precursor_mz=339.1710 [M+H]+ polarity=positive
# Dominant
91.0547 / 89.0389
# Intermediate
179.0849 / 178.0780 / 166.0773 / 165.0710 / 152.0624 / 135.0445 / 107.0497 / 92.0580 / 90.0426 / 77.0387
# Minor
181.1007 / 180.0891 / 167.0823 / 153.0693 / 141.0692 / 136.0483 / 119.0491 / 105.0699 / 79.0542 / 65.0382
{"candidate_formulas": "C20H22N2O3 (+2.0 ppm), C15H23ClN6O (+4.5 ppm), C18H19FN6 (-5.3 ppm), C18H21F3N2O (+9.2 ppm); 46 CHNOPSFCl formulas within 10 ppm", "formula": "C20H22N2O3", "groups": "amide; lactam; alcohol; benzene ring", "name": "N-[(1-benzyl-5-oxopyrrolidin-3-yl)methyl]-3-(hydroxymethyl)benzamide", "smiles": "C(NC(=O)c1cccc(CO)c1)C1CC(=O)N(Cc2ccccc2)C1", "instrument": "Bruker timsTOF Pro 2", "collision_energy": "60 eV", "ccs": "179.1"}
